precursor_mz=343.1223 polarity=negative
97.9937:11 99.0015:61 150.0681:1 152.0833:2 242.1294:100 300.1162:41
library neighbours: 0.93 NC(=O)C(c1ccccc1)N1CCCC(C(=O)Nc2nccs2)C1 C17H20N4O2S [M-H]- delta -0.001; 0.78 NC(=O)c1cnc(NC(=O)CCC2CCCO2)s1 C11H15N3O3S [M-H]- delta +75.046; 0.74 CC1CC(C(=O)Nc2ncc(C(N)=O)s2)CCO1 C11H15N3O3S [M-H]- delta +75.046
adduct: [M-H]-
neutral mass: 344.1307
candidate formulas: C19H21ClN2O2 (+1.2 ppm), C16H22ClFN2O3 (-2.1 ppm), C17H20N4O2S (-3.3 ppm), C12H23F3N4S2 (-5.9 ppm), C14H23F3O4S (+7.7 ppm); 70 CHNOPSFCl formulas within 10 ppm
formula: C17H20N4O2S
fragments: 300.1162 C16H18N3OS-; 242.1294 C14H16N3O-; 99.0015 C3H3N2S-; 97.9937 C3H2N2S-
groups: amide; tertiary amine; benzene ring; piperidine; thiazole
smiles: NC(=O)C(c1ccccc1)N1CCC(C(=O)Nc2nccs2)CC1
instrument: Bruker timsTOF Pro 2
collision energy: 40 eV
ccs: 201.7
